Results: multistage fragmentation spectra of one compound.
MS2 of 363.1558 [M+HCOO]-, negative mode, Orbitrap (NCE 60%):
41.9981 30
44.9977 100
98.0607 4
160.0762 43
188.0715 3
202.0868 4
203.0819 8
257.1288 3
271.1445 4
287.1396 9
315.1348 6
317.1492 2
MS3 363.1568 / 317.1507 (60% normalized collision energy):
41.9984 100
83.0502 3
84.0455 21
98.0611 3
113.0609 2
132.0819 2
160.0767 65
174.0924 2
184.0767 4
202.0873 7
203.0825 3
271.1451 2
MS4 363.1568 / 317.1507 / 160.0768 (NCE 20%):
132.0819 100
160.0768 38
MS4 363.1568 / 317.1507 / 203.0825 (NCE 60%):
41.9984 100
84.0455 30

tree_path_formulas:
C18H23N2O6-, minus CH2O2 gives C17H21N2O4-, minus C7H11NO3 gives C10H10NO-
C18H23N2O6-, minus CH2O2 gives C17H21N2O4-, minus C6H10O2 gives C11H11N2O2-
formula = C17H22N2O4
smiles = O=C(NC1(CO)CCOCC1)c1cccc(N2CCCC2=O)c1
